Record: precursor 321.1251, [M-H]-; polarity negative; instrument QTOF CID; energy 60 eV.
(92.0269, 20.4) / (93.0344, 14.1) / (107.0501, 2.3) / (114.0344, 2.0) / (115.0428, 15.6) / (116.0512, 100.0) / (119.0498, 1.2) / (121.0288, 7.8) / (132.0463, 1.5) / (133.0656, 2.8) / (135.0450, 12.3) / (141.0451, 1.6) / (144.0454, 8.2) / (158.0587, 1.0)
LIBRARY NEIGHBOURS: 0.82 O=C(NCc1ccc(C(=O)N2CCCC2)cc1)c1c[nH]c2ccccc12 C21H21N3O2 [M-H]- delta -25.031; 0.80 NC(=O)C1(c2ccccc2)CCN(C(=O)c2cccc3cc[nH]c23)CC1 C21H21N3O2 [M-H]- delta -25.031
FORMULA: C19H18N2O3
PRECURSOR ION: C19H17N2O3-
GROUPS: amide, phenol, benzene ring, indole, morpholine
SMILES: c1c[nH]c2c(C(=O)N3CCOC(c4cccc(O)c4)C3)cccc12
NAME: 3-[4-(1H-indole-7-carbonyl)morpholin-2-yl]phenol
